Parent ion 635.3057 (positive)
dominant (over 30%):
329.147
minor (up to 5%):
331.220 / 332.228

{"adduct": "[2M+Na]+", "formula": "C16H22N2O4", "fragments": "329.147 C16H22N2NaO4+", "instrument": "Bruker timsTOF Pro 2", "collision_energy": "20 eV", "ccs": "246.5"}
